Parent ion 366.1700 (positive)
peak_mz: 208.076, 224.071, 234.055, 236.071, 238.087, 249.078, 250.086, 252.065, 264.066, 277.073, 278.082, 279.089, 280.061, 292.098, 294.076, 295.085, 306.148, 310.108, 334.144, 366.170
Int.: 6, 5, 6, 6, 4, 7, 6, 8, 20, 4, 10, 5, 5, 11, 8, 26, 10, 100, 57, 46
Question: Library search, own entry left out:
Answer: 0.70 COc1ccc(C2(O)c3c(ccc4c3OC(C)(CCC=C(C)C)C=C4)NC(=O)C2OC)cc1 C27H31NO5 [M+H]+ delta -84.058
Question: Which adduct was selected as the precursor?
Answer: [M+H-H2O]+
Question: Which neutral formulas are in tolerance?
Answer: C22H25NO5 (0.0 ppm), C13H27FN5O5P (-0.2 ppm), C23H29NS2 (-2.2 ppm), C23H26FNOS (+3.6 ppm), C13H24F3N7OS (+4.6 ppm); 33 CHNOPSFCl formulas within 5 ppm
Question: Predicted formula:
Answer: C22H25NO5
Question: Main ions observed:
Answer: 334.144 C21H20NO3+, 310.108 C18H16NO4+, 306.148 C20H20NO2+, 295.085 C17H13NO4+, 294.076 C17H12NO4+, 292.098 C18H14NO3+, 278.082 C17H12NO3+, 264.066 C16H10NO3+
Question: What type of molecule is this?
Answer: Quinolines and derivatives / Phenylquinolines
Question: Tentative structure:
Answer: COc1ccc(C2(O)c3c(ccc(CC=C(C)C)c3O)NC(=O)C2OC)cc1
Question: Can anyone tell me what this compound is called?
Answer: peniprequinolone
Question: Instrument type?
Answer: Orbitrap ID-X, MSn scans merged into one pseudo-MS2
Question: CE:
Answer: stepped or merged NCE 20/30/40/60
